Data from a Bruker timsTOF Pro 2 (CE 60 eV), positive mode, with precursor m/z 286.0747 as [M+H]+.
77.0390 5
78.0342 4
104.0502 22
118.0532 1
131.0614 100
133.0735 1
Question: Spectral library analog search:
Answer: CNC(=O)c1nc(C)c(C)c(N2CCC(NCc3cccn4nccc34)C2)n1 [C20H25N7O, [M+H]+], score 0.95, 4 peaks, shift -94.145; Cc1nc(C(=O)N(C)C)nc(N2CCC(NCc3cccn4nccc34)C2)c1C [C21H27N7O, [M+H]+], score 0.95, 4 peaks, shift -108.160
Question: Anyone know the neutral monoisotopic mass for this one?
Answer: 285.0669
Question: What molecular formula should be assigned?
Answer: C15H12ClN3O
Question: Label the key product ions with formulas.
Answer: 104.0502 C7H6N+; 77.0390 C6H5+
Question: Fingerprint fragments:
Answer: 77.0390 = phenyl
Question: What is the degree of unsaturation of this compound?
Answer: 11
Question: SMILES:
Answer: O=C(Cc1c[nH]c2ncccc12)Nc1cccc(Cl)c1
Question: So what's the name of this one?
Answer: N-(3-chlorophenyl)-2-{1H-pyrrolo[2,3-b]pyridin-3-yl}acetamide
